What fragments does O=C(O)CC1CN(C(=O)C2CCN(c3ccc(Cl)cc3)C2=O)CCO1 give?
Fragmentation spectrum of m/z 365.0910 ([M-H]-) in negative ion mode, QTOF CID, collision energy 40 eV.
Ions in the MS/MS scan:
100.0781 [2.2]; 126.0101 [3.7]; 144.0663 [100.0]; 150.0111 [6.5];
164.0684 [2.6]; 166.0420 [22.6]; 194.0376 [14.7]; 321.1030 [4.2]
CCS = 193.1
